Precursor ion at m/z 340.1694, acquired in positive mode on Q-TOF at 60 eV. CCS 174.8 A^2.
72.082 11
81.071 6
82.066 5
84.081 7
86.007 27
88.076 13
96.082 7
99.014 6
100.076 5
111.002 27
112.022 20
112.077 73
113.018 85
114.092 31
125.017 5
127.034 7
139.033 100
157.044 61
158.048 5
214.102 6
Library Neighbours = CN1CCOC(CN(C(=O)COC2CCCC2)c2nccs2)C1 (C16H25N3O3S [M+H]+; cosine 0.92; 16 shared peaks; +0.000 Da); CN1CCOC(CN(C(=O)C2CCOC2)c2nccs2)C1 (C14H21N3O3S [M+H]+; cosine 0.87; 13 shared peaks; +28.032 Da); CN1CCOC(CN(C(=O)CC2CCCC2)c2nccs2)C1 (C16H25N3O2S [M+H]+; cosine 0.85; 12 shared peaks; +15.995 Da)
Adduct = [M+H]+
Neutral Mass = 339.1617
Formula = C16H25N3O3S
Smiles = CC(OCC1CC1)C(=O)N(CC1CN(C)CCO1)c1nccs1
Name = 2-(cyclopropylmethoxy)-N-[(4-methylmorpholin-2-yl)methyl]-N-(1,3-thiazol-2-yl)propanamide
